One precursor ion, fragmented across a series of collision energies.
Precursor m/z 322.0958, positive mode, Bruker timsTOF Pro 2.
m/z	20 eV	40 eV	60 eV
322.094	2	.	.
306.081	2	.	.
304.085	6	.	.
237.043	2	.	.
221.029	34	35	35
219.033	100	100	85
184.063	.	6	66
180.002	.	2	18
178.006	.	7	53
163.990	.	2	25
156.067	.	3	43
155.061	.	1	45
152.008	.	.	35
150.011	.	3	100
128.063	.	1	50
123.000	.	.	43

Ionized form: [M+H]+. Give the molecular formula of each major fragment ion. 219.033 C11H8ClN2O+; 155.061 C10H7N2+. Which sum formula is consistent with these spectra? C15H16ClN3O3. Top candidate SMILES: CC(CNC(=O)c1cn(C)nc1-c1ccccc1Cl)C(=O)O.
